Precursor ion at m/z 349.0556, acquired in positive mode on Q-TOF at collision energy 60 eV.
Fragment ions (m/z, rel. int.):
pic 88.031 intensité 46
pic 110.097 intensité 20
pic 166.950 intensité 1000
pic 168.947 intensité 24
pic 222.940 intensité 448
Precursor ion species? [M+H]+. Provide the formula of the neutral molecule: C16H17BrN2O2. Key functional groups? amide, tertiary amine, benzene ring, pyrrolidine, furan, aryl bromide. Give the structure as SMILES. CN1CC2(CCN(C(=O)c3cc4cccc(Br)c4o3)C2)C1.
